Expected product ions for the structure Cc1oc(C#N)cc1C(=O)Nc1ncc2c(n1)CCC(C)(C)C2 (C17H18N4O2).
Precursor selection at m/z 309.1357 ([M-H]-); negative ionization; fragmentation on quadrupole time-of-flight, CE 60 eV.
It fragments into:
79.0197 8 C5H3O-
93.0449 10 C5H5N2-
106.0298 60 C6H4NO-
149.1043 3
176.1189 100 C10H14N3-
